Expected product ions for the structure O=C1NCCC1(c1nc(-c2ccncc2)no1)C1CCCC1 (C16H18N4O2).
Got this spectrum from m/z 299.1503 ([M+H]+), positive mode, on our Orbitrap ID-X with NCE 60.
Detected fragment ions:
79.041: 5 [C5H5N+] / 105.045: 29 / 120.055: 6 [C6H6N3+] / 121.039: 100 / 173.058: 3 [C9H7N3O+] / 174.066: 6 [C9H8N3O+] / 175.074: 4 [C9H9N3O+] / 229.072: 4 [C11H9N4O2+]
